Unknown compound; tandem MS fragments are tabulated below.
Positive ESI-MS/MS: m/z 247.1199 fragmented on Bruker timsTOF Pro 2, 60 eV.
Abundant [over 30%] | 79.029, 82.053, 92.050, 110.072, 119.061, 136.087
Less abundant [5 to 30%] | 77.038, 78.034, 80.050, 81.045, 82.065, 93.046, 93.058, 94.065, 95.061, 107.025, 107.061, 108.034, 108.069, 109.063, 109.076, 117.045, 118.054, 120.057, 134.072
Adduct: [M+H]+
Formula: C12H14N4O2
Smiles: n1nc(NC(=O)NCC#CCO)ccc1C1CC1
